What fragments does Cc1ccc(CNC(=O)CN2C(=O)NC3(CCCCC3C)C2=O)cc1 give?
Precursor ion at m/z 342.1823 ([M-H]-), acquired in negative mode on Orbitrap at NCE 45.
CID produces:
strong (>30%): 41.9980 177.1024 181.0973 195.1128 342.1812
medium (5-30%): 175.0868 203.0816 299.1753
